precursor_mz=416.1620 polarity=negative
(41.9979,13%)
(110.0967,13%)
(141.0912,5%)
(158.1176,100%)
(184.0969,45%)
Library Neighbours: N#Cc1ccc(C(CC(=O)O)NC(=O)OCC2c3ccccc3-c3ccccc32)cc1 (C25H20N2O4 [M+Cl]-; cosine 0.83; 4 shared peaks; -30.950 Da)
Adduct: [M+Cl]-
Neutral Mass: 381.1940
Formula: C23H27NO4
Rdbe: 11
Smiles: CCCCCCC(NC(=O)OCC1c2ccccc2-c2ccccc21)C(=O)O
Instrument: Orbitrap ID-X
Collision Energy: stepped or merged NCE 15/20/60
